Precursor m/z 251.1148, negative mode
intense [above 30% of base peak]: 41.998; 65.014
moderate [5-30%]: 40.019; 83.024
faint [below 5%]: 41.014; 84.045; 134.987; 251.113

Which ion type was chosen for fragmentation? [M-H]-
Which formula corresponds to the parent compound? C11H16N4O3
Key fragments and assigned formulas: 41.998 CNO-, 41.014 CHN2-, 40.019 C2H2N-
Precursor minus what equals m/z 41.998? C10H15N3O2
Characteristic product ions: 41.998 = cyanate
Proposed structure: C1(=O)CCCN1CCCNC(=O)C1=NNC(=O)C1
Instrument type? Orbitrap ID-X
Energy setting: NCE 45
